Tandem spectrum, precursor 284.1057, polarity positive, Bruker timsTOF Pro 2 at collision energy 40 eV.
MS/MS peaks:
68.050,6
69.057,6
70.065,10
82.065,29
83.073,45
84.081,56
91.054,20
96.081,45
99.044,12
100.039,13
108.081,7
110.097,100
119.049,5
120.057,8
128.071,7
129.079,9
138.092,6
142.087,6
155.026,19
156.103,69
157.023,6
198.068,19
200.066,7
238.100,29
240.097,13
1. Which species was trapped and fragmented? [M+H]+
2. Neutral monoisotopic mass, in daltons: 283.0975
3. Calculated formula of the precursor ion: C14H19ClNO3+
4. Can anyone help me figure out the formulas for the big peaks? 156.103 C8H14NO2+, 110.097 C7H12N+, 96.081 C6H10N+, 84.081 C5H10N+, 83.073 C5H9N+
5. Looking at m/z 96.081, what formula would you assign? C6H10N+
6. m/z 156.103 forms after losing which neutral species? C6H5ClO
7. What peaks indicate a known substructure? 84.081 = tetrahydropyridinium (piperidine type)
8. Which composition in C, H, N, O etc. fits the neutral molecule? C14H18ClNO3
9. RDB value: 6
10. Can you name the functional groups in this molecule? carboxylic acid; tertiary amine; benzene ring; piperidine; aryl chloride
11. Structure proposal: O=C(O)C1CCCN(CCOc2ccccc2Cl)C1
